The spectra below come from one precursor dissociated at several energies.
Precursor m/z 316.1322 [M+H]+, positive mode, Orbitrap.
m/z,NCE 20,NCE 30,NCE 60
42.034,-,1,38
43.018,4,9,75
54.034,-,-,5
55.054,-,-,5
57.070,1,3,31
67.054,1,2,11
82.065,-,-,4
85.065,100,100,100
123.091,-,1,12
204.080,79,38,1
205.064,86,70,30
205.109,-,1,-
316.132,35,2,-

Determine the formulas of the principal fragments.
204.080 C7H14N3O2S+, 123.091 C7H11N2+, 85.065 C5H9O+, 67.054 C5H7+, 57.070 C4H9+, 43.018 C2H3O+, 42.034 C2H4N+
Elemental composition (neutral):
C13H21N3O4S
What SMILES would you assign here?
CC(C)c1nc(S(=O)(=O)NC(=O)C2OCCC2C)cn1C
